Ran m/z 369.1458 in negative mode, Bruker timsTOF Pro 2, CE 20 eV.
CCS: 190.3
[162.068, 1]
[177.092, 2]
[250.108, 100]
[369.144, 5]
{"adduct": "[M-H]-", "formula": "C20H22N2O5", "precursor_ion": "C20H21N2O5-", "fragments": "250.108 C13H16NO4-", "smiles": "C1CN(C(=O)Cc2cccnc2)C(CC(=O)O)c2cc(OC)c(OC)cc21"}
